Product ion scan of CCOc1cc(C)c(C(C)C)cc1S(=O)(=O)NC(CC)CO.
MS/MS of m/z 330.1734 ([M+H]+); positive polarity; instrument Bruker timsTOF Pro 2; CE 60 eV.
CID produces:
strong (>30%): 105.070 91.054 133.065
medium (5-30%): 134.072 79.054 77.039 182.040 115.054 120.094 103.055 135.080 117.070 119.086 165.037 109.065 121.065
